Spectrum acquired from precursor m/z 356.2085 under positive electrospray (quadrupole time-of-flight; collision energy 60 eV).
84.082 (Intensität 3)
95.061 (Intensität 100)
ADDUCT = [M+H]+
CANDIDATE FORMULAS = C19H25N5O2 (+1.1 ppm), C14H25F4N5O (+4.8 ppm), C13H27F2N5O4 (-5.3 ppm), C16H29N5O2S (-8.4 ppm); 33 CHNOPSFCl formulas within 10 ppm
FORMULA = C19H25N5O2
PRECURSOR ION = C19H26N5O2+
FRAGMENTS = 95.061 C5H7N2+
DIAGNOSTIC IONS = 84.082 = tetrahydropyridinium (piperidine type)
SMILES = C1(C(=O)N(C)Cc2cnn(C)c2)CCCN(C(=O)Nc2ccccc2)C1
NAME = N3-methyl-N3-[(1-methyl-1H-pyrazol-4-yl)methyl]-N1-phenylpiperidine-1,3-dicarboxamide
